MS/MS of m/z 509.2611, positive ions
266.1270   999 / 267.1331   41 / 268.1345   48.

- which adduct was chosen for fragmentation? [2M+Na]+
- Deduce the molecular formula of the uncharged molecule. C14H17N3O
- Which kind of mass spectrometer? Bruker timsTOF Pro 2
- Collision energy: 40 eV
- Collision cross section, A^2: 234.6
